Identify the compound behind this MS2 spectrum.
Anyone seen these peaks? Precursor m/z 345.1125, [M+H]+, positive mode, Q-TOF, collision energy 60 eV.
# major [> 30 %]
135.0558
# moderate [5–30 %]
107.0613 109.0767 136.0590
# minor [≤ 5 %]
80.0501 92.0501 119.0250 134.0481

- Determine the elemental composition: C17H17ClN4O2
- Structure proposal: Cc1cnccc1NC(=O)NC1CCN(c2ccc(Cl)cc2)C1=O
